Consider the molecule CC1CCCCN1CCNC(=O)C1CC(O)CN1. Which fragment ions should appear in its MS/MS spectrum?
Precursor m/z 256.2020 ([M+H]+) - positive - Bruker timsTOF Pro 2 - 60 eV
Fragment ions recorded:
{"ions": {"86.0603": [100, "C4H8NO+"], "72.0448": [44, "C3H6NO+"], "68.0496": [33, "C4H6N+"], "126.1281": [19, "C8H16N+"], "112.1116": [4, "C7H14N+"], "83.0850": [3, "C6H11+"]}}
Collision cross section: 157.2
